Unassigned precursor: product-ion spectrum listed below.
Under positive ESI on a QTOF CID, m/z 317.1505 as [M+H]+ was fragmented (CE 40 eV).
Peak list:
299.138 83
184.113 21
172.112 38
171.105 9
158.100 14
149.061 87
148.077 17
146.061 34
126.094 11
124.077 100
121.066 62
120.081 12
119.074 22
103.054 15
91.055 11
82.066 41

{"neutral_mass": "316.1423", "precursor_ion": "C17H21N2O4+", "formula": "C17H20N2O4", "groups": "carboxylic acid; amide; benzene ring", "smiles": "Cc1cc(CNC(=O)C(C)c2c(C)noc2C)ccc1C(=O)O", "name": "4-{[2-(3,5-dimethyl-1,2-oxazol-4-yl)propanamido]methyl}-2-methylbenzoic acid"}
